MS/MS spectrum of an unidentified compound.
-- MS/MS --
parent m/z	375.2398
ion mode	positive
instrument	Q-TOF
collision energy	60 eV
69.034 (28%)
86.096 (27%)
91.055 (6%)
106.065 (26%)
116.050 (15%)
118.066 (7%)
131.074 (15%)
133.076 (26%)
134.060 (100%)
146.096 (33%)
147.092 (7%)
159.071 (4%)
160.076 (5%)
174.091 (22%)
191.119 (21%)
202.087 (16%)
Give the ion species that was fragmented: [M+NH4]+
Which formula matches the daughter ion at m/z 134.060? C8H8NO+
Top-ranked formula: C20H27N3O3
Present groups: amide; benzene ring; piperidine
Tentative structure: CC(=O)NCC1CCN(C(=O)c2ccccc2N(C)C(=O)C2CC2)CC1
